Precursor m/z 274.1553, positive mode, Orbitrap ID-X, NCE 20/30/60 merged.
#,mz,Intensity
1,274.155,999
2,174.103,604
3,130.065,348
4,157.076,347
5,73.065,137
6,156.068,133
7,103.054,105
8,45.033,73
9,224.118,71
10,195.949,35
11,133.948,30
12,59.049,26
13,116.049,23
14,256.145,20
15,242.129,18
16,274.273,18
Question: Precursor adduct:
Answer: [M+H]+
Question: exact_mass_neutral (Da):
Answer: 273.1477
Question: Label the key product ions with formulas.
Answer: 174.103 C10H12N3+; 157.076 C10H9N2+; 130.065 C9H8N+
Question: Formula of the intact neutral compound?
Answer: C15H19N3O2
Question: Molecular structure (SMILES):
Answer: COCC(C)C(=O)NCc1ccccc1-n1ccnc1
